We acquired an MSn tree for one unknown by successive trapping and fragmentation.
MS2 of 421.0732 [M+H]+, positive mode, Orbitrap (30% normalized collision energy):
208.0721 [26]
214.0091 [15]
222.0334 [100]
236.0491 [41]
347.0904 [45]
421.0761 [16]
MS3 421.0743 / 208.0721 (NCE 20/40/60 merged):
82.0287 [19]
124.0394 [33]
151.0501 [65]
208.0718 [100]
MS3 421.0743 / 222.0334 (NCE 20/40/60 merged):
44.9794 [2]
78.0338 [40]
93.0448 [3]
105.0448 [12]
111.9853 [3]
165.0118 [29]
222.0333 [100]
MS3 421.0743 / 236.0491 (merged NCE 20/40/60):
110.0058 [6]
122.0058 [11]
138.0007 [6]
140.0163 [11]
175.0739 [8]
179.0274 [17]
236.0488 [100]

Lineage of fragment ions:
C18H18ClN4O4S+, minus C9H10ClNO2 gives C9H8N3O2S+
C18H18ClN4O4S+, minus C8H8ClNO2 gives C10H10N3O2S+
Question: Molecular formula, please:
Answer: C18H17ClN4O4S
Question: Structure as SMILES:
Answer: COc1ccc(Cl)cc1NC(=O)CSc1ccnc2c1c(=O)n(C)c(=O)n2C
